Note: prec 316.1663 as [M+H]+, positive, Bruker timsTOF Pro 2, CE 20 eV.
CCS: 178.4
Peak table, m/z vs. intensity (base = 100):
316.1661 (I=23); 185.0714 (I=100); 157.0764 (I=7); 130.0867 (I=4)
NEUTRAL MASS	315.1583
PRECURSOR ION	C17H22N3O3+
FRAGMENTS	185.0714 C11H9N2O+; 157.0764 C10H9N2+; 130.0867 C6H12NO2+
FORMULA	C17H21N3O3
RDBE	9
GROUPS	alcohol, methoxy, tertiary amine, benzene ring, pyrrolidine
NAME	[(2S,4R)-4-methoxy-1-{[4-(pyrazin-2-yloxy)phenyl]methyl}pyrrolidin-2-yl]methanol
SMILES	COC1CC(CO)N(Cc2ccc(Oc3cnccn3)cc2)C1
